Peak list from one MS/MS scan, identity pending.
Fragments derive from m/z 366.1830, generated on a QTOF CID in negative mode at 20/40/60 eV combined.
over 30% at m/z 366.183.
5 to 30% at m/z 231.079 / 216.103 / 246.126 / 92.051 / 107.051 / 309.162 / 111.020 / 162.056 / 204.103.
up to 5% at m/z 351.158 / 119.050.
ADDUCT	[M-H]-
NEUTRAL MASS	367.1896
PRECURSOR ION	C21H24N3O3-
FRAGMENTS	246.126 C13H16N3O2-, 231.079 C12H11N2O3-, 216.103 C13H14NO2-, 107.051 C7H7O-, 92.051 C6H6N-
FORMULA	C21H25N3O3
RDBE	11
GROUPS	lactam; phenol; urea; benzene ring
SMILES	Oc1cccc(CCNC(=O)N(C)C2CCCN(c3ccccc3)C2=O)c1
